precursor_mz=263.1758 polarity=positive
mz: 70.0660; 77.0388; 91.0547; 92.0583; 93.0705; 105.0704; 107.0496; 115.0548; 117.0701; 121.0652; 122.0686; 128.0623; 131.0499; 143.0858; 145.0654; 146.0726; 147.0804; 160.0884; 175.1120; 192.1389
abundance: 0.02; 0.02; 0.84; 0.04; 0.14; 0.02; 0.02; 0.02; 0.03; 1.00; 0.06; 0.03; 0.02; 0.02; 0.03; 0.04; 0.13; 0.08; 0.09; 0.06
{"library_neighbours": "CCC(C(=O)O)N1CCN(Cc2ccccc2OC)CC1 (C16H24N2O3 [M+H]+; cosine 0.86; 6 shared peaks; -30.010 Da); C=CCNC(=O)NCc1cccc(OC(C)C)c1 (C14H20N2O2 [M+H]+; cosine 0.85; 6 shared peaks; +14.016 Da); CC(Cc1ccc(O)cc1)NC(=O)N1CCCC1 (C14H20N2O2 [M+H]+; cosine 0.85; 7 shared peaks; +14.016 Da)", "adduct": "[M+H]+", "neutral_mass": "262.1681", "formula": "C15H22N2O2", "fragments": "121.0652 C8H9O+, 93.0705 C7H9+, 91.0547 C7H7+", "diagnostic_ions": "91.0547 = benzyl/tropylium", "smiles": "CCNC(=O)N1CCCC1Cc1ccccc1OC", "name": "N-ethyl-2-[(2-methoxyphenyl)methyl]pyrrolidine-1-carboxamide", "instrument": "Bruker timsTOF Pro 2", "collision_energy": "40 eV", "ccs": "160.8"}
